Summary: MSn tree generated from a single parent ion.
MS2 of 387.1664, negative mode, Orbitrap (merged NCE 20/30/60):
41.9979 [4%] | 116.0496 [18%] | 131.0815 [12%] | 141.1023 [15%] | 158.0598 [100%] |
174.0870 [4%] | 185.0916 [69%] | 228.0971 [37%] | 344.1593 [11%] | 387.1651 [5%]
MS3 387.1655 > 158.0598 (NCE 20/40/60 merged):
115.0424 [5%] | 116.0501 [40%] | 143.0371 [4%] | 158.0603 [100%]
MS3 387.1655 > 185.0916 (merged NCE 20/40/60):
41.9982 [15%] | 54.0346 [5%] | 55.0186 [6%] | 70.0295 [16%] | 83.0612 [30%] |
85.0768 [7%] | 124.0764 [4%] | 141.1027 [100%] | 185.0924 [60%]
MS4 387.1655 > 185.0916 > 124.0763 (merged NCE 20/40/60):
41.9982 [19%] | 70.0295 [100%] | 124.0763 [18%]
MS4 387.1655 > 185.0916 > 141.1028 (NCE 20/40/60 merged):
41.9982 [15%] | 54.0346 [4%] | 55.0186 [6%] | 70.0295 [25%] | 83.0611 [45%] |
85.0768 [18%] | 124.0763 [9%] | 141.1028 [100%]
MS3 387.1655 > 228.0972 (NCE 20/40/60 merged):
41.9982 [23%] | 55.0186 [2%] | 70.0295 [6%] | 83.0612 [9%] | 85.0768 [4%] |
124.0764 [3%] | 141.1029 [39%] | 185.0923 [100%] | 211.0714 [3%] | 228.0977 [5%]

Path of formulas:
C19H23N4O5- -(C10H9NO)-> C9H14N3O4-
1. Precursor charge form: [M-H]-
2. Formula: C19H24N4O5
3. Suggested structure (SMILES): c1c(C(C)=O)c2ccccc2n1CCC(=O)NC(CCCNC(N)=O)C(=O)O
